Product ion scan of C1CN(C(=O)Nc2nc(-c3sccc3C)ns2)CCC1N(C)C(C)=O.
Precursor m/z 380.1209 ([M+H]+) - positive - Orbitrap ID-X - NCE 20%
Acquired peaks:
strong (>30%): 157.1336 [C8H17N2O+]
medium (5-30%): 84.0808 [C5H10N+] 223.9950 [C8H6N3OS2+]
